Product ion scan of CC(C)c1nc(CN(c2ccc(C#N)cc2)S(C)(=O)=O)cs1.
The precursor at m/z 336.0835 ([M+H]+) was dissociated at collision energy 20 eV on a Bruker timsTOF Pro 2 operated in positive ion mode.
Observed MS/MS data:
```
[140.0535, 1000] <C7H10NS+>
[336.0841, 141] <C15H18N3O2S2+>
[257.0991, 58] <C14H15N3S+>
[142.0494, 44]
```
CCS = 177.7
